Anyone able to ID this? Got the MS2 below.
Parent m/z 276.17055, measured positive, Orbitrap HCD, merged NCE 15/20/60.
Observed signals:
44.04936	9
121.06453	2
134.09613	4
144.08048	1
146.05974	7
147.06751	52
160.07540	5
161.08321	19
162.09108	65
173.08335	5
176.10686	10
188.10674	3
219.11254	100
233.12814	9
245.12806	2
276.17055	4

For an [M+H]+ ion, the uncharged species has mass 276.17055 - 1.0073 = 275.1633 Da.
There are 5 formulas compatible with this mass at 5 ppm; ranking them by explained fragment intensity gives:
C15H21N3O2 -0.4 ppm, 100%
C10H22ClN7 +2.7 ppm, 9%
C8H21N9S -2.9 ppm, 3%
Formula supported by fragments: C15H21N3O2, -0.4 ppm, RDBE 7.
Subformula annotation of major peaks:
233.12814 C13H17N2O2+, loss of C2H5N
219.11254 C12H15N2O2+, loss of C3H7N
176.10686 C11H14NO+, loss of C4H8N2O
162.09108 C10H12NO+, loss of C5H10N2O
161.08321 C10H11NO+, loss of C5H11N2O
147.06751 C9H9NO+, loss of C6H13N2O
44.04936 C2H6N+, loss of C13H16N2O2
Substructure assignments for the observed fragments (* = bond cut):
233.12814 *CC1(C)c2cc(OC(=O)NC)ccc2N(C)C1*
219.11254 *C1N(C)c2ccc(OC(=O)NC)cc2C1(*)C
NP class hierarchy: Alkaloids / Tryptophan alkaloids
Usual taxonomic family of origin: Streptomycetaceae
Assigned: physostigmine / C15H21N3O2 / CNC(=O)Oc1ccc2c(c1)C1(C)CCN(C)C1N2C
